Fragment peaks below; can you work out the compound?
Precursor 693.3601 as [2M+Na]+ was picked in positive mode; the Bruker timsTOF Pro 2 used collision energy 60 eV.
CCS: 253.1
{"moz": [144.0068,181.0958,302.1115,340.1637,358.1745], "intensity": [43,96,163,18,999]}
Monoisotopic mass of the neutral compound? 335.1845
Determine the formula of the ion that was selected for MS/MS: C34H50N6NaO8+
Which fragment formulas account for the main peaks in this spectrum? 358.1745 C17H25N3NaO4+, 302.1115 C13H17N3NaO4+, 181.0958 C7H14N2NaO2+, 144.0068 C6H3NNaO2+
Give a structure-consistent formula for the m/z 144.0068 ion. C6H3NNaO2+
Proposed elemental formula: C17H25N3O4
Equivalents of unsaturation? 7
Substructure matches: amide, methoxy, pyridine, pyrrolidine
SMILES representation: COCC1(C(N)=O)CCCN1C(=O)c1cccnc1OCC(C)C
